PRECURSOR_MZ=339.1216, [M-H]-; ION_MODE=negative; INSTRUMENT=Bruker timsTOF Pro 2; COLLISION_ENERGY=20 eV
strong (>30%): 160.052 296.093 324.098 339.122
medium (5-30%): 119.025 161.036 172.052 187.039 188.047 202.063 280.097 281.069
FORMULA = C16H16N6O3
SMILES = COc1ccc(NC(=O)c2cccnc2OC)cc1-n1nnnc1C
